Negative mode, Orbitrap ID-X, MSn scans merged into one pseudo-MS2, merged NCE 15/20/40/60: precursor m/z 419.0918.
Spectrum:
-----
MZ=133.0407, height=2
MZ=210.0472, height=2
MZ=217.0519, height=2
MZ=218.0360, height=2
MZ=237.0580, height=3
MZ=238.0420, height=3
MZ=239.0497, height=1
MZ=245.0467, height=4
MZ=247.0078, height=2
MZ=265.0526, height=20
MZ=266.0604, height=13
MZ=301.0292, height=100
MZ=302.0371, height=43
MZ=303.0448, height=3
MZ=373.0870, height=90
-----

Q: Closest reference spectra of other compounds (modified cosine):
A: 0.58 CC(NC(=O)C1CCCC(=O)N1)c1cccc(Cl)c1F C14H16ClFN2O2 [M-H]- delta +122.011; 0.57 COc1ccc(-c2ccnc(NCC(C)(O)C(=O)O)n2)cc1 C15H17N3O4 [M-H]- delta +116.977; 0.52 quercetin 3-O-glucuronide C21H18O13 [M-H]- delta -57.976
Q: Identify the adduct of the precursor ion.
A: [M+HCOO]-
Q: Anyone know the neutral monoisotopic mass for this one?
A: 374.0946
Q: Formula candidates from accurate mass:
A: C20H15N4O2P (+0.9 ppm), C18H15F5O3 (-1.4 ppm), C18H16ClFN4O2 (-2.6 ppm), C11H15F5N6OS (-3.3 ppm), C16H23O6PS (-4.5 ppm); 77 CHNOPSFCl formulas within 5 ppm
Q: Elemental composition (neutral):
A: C18H16ClFN4O2
Q: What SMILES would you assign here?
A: Nc1cc2c(Nc3ccc(F)c(Cl)c3)ncnc2cc1OC1CCOC1
